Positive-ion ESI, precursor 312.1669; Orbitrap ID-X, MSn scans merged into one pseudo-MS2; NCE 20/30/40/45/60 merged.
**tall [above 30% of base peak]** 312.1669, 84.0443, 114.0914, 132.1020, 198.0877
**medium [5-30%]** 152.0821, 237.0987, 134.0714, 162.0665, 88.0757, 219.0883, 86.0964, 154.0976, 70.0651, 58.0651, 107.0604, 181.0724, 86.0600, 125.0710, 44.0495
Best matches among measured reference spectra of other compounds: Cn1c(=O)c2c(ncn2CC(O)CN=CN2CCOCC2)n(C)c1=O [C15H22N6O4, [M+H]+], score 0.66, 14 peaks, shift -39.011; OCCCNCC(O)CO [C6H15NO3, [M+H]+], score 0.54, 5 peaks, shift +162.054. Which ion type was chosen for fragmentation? [M+H]+. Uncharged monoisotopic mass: 311.1594. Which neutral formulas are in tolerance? C13H21N5O4 (+0.9 ppm), C11H23F2N5OS (+1.6 ppm), C13H29NO3S2 (+2.4 ppm); 10 CHNOPSFCl formulas within 5 ppm. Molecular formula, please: C13H21N5O4. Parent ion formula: C13H22N5O4+. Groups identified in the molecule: alcohol, tertiary amine, imidazole, pyrimidine. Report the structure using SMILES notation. CN(CCO)CC(O)Cn1cnc2c1c(=O)n(C)c(=O)n2C. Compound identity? Xanthinol.
